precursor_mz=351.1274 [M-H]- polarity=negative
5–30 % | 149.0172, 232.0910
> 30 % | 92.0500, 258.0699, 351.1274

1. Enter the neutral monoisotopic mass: 352.1358
2. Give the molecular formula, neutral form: C19H20N4OS
3. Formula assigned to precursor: C19H19N4OS-
4. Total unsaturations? 12
5. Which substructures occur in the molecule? amide; tertiary amine; benzene ring; piperazine; thiazole
6. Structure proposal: O=C(CN1CCN(c2nc3ccccc3s2)CC1)Nc1ccccc1
7. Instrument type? Orbitrap ID-X
8. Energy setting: NCE 20%
